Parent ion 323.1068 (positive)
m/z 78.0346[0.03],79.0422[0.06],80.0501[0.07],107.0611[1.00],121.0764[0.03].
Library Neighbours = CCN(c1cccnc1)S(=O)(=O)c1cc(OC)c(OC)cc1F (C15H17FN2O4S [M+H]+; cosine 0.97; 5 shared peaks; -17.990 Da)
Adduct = [M+H]+
Formula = C15H18N2O4S
Fragments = 107.0611 C6H7N2+, 80.0501 C5H6N+, 79.0422 C5H5N+
Rdbe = 8
Smiles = CCN(c1cccnc1)S(=O)(=O)c1cccc(OC)c1OC
Name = N-ethyl-2,3-dimethoxy-N-(pyridin-3-yl)benzene-1-sulfonamide
Instrument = Bruker timsTOF Pro 2
Collision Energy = 60 eV
Ccs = 171.1
